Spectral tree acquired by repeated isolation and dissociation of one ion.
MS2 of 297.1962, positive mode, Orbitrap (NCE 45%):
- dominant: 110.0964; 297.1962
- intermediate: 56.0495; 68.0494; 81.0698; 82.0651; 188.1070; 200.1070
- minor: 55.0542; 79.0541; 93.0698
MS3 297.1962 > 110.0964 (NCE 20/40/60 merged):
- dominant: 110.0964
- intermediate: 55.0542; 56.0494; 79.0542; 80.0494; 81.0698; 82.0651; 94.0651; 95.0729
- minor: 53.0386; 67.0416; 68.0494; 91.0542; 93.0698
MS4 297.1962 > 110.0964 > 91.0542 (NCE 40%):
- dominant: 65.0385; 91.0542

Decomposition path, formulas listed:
C19H25N2O+ -(C12H13NO)-> C7H12N+ -(H5N)-> C7H7+
adduct: [M+H]+
formula: C19H24N2O
class: Organoheterocyclic compounds > Isoquinolines and derivatives > Isoquinolones and derivatives
smiles: O=C1c2cccc3c2C(CCC3)CN1C1CN2CCC1CC2
name: Palonosetron
